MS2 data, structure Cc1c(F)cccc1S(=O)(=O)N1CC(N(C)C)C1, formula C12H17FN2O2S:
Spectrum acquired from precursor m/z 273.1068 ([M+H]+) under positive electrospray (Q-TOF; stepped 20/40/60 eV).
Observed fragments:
strong (>30%): 109.0456 273.1070
medium (5-30%): 83.0294 173.0073 84.0810 72.0810 228.0489
weak (<5%): 89.0390
